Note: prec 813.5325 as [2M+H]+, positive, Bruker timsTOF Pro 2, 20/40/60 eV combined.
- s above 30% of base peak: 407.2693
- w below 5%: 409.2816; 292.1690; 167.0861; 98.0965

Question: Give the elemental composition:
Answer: C26H34N2O2
Question: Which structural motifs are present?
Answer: amide, tertiary amine, benzene ring, piperidine, morpholine
Question: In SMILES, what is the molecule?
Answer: C1C(C)OC(C)CN1CC1CCN(C(=O)C(c2ccccc2)c2ccccc2)CC1
